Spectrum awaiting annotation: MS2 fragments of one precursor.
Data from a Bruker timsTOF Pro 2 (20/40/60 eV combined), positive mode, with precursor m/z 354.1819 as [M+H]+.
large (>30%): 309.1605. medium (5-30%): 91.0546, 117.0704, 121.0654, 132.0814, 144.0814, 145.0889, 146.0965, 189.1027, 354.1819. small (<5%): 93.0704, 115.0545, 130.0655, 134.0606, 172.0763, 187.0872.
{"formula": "C20H23N3O3", "smiles": "COc1ccccc1CNC(=O)CN1CCc2ccccc2C1C(N)=O", "name": "2-({[(2-methoxyphenyl)methyl]carbamoyl}methyl)-1,2,3,4-tetrahydroisoquinoline-1-carboxamide"}
